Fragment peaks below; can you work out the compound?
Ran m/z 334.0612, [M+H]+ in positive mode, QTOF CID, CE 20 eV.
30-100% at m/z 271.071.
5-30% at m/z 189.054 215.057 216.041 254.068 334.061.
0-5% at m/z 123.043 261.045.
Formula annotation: C13H11N5O4S
Translate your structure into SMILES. CS(=O)Cc1noc(-c2ccn(-c3cccc([N+](=O)[O-])c3)n2)n1
Proper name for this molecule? 3-(methanesulfinylmethyl)-5-[1-(3-nitrophenyl)-1H-pyrazol-3-yl]-1,2,4-oxadiazole
